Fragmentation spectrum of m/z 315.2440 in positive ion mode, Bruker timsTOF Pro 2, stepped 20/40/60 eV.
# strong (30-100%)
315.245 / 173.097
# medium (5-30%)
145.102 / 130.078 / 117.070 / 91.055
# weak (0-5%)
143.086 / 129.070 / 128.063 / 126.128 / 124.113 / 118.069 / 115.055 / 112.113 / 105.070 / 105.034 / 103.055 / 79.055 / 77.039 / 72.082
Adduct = [M+H]+
Precursor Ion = C20H31N2O+
Formula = C20H30N2O
Smiles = C(NC(=O)c1ccc(C2CCCC2)cc1)C1CCCN(CC)C1
Name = 4-cyclopentyl-N-[(1-ethylpiperidin-3-yl)methyl]benzamide
